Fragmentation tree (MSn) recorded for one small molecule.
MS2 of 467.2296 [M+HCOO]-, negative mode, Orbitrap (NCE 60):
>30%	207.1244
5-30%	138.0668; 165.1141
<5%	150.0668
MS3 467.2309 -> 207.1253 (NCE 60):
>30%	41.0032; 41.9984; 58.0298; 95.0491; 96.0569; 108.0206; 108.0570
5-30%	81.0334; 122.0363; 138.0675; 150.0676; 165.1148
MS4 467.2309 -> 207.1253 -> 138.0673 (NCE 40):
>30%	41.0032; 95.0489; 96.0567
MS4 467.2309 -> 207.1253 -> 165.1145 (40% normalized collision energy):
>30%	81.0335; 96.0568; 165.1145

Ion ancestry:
C25H31N4O5- -(C15H16O4)-> C10H15N4O- -(C4H7N)-> C6H8N3O-
C25H31N4O5- -(C15H16O4)-> C10H15N4O- -(C2H2O)-> C8H13N4-
- Which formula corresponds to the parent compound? C24H30N4O3
- Which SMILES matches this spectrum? CC(=O)Nc1cn[nH]c1C1CCCN(C(=O)Cc2coc3cc(C)c(C(C)C)cc23)C1
